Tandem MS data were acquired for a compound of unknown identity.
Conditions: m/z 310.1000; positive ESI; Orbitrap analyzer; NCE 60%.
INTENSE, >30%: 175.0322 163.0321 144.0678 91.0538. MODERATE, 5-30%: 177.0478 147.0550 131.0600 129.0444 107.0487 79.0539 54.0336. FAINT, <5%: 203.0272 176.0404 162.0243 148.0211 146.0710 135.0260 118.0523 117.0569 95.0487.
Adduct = [M+H]+
Formula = C17H15N3OS
Smiles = c12ccccc1c(SCC(=O)NCc1ccccc1)ncn2
